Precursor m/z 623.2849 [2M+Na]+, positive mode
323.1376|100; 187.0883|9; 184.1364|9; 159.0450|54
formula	C17H20N2O3
groups	amide; lactam; benzene ring; furan
smiles	Cc1oc2ccccc2c1C(=O)N(C)C1CCCCNC1=O
instrument	Bruker timsTOF Pro 2
collision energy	60 eV
ccs	243.5
